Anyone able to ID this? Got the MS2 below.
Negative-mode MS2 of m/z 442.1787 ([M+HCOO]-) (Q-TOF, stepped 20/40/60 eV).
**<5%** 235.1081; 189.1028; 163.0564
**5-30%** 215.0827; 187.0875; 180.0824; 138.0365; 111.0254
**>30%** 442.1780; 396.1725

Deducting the [M+HCOO]- adduct from the precursor gives 442.1787 - 44.9982 = 397.1805 Da.
A 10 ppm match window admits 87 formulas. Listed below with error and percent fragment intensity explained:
C23H28NO3P -0.5 ppm, 100%
C22H24FN3O3 +0.8 ppm, 100%
C24H28ClNO2 -0.9 ppm, 100%
C18H23N9S +2.0 ppm, 100%
C25H23N3O2 +3.7 ppm, 100%
Candidates C22H24FN3O3 and C18H23N9S share identical fragment coverage; final call C22H24FN3O3 (+0.8 ppm, RDBE 12).
Observed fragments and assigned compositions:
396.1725 C22H23FN3O3-, loss of formic acid from the adduct (CH2O2)
215.0827 C12H11N2O2-, loss of C11H14FNO3
187.0875 C11H11N2O-, loss of C12H14FNO4
138.0365 C7H5FNO-, loss of C16H20N2O4
111.0254 C6H4FO-, loss of C17H21N3O4
Structural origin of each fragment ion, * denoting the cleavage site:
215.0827 *C(=O)NCc1cccc(C(=O)NC2CC2)c1
187.0875 *NCc1cccc(C(=O)NC2CC2)c1
111.0254 *Oc1c(*)cccc1F
Pretty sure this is N-cyclopropyl-3-({[(9-fluoro-2,3,4,5-tetrahydro-1-benzoxepin-5-yl)carbamoyl]amino}methyl)benzamide, C22H24FN3O3, SMILES O=C(NCc1cccc(C(=O)NC2CC2)c1)NC1CCCOc2c(F)cccc21.
